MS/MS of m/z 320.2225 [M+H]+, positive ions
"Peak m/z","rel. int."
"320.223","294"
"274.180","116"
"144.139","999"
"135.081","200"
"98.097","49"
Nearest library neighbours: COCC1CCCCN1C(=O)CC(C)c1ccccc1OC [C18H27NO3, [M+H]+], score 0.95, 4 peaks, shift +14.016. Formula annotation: C19H29NO3. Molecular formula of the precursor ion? C19H30NO3+. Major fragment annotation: 274.180 C17H24NO2+, 144.139 C8H18NO+, 135.081 C9H11O+. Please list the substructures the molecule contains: amide, methoxy, benzene ring, piperidine. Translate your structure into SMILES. CCOCC1CCCCN1C(=O)CC(C)c1ccccc1OC. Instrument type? Bruker timsTOF Pro 2. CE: 20 eV. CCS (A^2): 175.9.
